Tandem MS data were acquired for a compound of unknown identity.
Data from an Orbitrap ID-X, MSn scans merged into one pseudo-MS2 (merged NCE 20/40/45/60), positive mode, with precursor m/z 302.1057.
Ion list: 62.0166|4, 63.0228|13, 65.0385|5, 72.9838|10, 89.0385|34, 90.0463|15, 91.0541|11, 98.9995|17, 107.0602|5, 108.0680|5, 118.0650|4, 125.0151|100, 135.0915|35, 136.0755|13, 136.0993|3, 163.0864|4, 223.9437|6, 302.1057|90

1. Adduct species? [M+H]+
2. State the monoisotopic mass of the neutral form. 301.0982
3. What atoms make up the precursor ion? C16H17ClN3O+
4. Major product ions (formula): 136.0755 C8H10NO+; 135.0915 C8H11N2+; 125.0151 C7H6Cl+; 90.0463 C7H6+; 89.0385 C7H5+
5. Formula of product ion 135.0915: C8H11N2+
6. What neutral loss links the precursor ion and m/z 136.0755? C8H7ClN2
7. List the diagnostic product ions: 125.0151 = chlorobenzyl, 91.0541 = benzyl/tropylium
8. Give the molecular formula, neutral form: C16H16ClN3O
9. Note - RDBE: 10
10. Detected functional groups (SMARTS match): amide, benzene ring, aryl chloride
11. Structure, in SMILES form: O=C(NCc1ccccc1Cl)c1cc2c(nn1)CCCC2
